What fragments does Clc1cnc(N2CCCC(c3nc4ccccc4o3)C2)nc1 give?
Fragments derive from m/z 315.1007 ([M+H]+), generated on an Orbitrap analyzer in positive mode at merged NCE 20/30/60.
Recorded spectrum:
peak 132.044 I=5 (C8H6NO+)
peak 142.017 I=9 (C5H5ClN3+)
peak 156.032 I=25 (C6H7ClN3+)
peak 158.096 I=5 (C11H12N+)
peak 160.076 I=20 (C10H10NO+)
peak 168.032 I=5 (C7H7ClN3+)
peak 170.060 I=5 (C11H8NO+)
peak 171.068 I=8
peak 172.076 I=6 (C11H10NO+)
peak 186.091 I=79 (C12H12NO+)
peak 196.063 I=80 (C9H11ClN3+)
peak 315.100 I=100 (C16H16ClN4O+)
